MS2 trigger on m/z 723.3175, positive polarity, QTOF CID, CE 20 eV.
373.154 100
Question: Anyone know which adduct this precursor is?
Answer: [2M+Na]+
Question: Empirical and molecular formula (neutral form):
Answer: C21H22N2O3
